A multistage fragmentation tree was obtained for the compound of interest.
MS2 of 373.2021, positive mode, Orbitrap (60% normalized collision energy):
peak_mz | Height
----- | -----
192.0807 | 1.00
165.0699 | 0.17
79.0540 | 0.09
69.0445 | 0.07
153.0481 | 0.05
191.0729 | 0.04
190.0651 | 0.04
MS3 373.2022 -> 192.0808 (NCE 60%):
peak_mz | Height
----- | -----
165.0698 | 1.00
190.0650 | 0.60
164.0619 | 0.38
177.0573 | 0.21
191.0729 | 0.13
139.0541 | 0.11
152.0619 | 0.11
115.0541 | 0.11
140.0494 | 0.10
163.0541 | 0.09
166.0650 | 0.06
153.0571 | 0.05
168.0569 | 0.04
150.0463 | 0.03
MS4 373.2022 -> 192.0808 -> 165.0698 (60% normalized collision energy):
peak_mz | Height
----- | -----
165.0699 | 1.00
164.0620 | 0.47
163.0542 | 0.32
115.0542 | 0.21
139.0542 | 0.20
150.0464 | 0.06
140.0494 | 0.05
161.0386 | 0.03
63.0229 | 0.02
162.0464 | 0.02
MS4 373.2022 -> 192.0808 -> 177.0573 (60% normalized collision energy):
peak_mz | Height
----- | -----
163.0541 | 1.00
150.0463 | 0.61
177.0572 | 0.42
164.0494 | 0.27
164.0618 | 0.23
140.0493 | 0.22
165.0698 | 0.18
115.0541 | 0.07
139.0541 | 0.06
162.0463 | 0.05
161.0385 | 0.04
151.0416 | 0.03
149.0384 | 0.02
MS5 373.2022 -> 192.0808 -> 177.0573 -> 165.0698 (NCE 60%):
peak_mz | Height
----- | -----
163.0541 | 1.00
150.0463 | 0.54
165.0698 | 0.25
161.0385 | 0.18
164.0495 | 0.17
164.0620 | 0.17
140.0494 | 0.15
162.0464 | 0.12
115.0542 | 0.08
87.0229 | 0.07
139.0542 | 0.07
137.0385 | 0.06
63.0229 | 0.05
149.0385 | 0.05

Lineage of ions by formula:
C23H25N4O+ -(C9H15N3O)-> C14H10N+ -(CHN)-> C13H9+
C23H25N4O+ -(C9H15N3O)-> C14H10N+ -(CH3)-> C13H7N+
1. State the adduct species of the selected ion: [M+H]+
2. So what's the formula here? C23H24N4O
3. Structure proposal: N#Cc1ccccc1-c1ccc(CNC2CC(Cn3cccn3)CC2O)cc1
